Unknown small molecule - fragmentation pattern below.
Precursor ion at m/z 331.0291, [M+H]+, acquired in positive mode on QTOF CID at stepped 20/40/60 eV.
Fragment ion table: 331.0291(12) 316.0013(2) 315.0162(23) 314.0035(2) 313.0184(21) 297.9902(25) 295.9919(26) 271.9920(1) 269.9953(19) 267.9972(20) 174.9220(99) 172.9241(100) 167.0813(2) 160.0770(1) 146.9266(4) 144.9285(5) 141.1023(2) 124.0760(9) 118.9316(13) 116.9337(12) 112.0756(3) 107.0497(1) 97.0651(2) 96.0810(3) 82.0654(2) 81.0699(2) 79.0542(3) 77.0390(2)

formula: C12H15BrN2O4
smiles: NC(=O)CC1(O)CCCN(C(=O)c2cc(Br)co2)C1
